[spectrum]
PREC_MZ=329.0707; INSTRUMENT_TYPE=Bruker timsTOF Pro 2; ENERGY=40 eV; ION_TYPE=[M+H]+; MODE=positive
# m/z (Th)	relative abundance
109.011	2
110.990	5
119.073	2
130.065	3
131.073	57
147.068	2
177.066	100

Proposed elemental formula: C15H12N4O3S
Fragmentation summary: 177.066 C9H9N2O2+, 131.073 C9H9N+, 130.065 C9H8N+
2D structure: O=[N+]([O-])c1ccc2c(c1)N(Cc1nnc(-c3cccs3)o1)CC2
